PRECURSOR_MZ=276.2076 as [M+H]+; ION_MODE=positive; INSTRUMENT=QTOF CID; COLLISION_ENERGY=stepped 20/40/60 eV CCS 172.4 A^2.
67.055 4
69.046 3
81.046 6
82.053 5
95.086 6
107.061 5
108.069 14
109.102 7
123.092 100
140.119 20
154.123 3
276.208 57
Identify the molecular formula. C16H25N3O
Which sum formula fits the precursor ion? C16H26N3O+
Main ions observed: 140.119 C7H14N3+, 123.092 C7H11N2+, 108.069 C6H8N2+
Assigned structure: CC(C)C(NC(=O)CC1CC2CCC1C2)c1ncc[nH]1
